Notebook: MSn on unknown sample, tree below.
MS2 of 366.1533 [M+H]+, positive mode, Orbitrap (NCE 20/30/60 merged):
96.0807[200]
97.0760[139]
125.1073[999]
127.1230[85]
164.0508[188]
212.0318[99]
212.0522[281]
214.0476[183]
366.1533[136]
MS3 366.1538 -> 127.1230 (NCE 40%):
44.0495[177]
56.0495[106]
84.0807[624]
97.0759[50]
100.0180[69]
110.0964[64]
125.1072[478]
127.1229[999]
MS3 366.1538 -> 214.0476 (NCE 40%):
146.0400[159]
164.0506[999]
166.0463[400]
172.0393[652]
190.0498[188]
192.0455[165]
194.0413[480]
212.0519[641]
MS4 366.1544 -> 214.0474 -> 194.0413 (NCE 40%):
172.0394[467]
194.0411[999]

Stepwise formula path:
C17H19F3N5O+ -(C10H4F3N3O)-> C7H15N2+
formula: C17H18F3N5O
smiles: C1CN(C(=O)c2cn(-c3ccccc3C(F)(F)F)nn2)CC2CCCN12
